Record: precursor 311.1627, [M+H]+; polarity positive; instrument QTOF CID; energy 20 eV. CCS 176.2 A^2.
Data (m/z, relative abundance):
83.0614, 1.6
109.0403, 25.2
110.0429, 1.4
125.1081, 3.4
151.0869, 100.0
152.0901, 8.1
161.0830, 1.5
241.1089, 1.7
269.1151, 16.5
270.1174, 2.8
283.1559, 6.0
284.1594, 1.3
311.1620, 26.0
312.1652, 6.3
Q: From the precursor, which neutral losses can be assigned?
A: C3H6 (propene) to 269.1151
Q: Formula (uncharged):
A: C16H18N6O
Q: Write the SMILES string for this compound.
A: Cc1nn(C(C)C)cc1C(=O)Nc1cccc(-c2cn[nH]n2)c1
